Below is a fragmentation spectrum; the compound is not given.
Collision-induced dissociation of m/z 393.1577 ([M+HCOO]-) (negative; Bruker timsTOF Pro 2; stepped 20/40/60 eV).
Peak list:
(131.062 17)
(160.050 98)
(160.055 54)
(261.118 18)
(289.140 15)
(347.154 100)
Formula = C20H20N4O2
Name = N-(1-phenylcyclobutyl)-2-[3-(1H-1,2,4-triazol-1-yl)phenoxy]acetamide
Smiles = O=C(COc1cccc(-n2cncn2)c1)NC1(c2ccccc2)CCC1
